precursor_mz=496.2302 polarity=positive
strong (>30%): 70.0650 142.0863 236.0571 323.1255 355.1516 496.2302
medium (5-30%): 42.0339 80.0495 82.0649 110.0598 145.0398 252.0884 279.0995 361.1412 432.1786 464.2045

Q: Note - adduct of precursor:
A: [M+H]+
Q: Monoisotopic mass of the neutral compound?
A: 495.2230
Q: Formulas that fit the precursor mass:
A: C24H29N7O5 (-0.2 ppm), C30H27F2N5 (-1.1 ppm), C26H36Cl2FN3O (+2.0 ppm), C15H36Cl2FN9O4 (-4.5 ppm); 113 CHNOPSFCl formulas within 5 ppm
Q: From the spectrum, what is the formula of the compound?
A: C24H29N7O5
Q: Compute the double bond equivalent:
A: 14
Q: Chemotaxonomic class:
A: Benzene and substituted derivatives / Phenylcarbamic acid esters
Q: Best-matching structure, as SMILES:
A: n1c(-c2ccc(NC(=O)OC)cc2)nc(N2CCOCC2)c2cnn(C3CCN(C(=O)OC)CC3)c12
Q: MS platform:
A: Orbitrap ID-X, MSn scans merged into one pseudo-MS2
Q: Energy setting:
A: NCE 20/40/45/60 merged
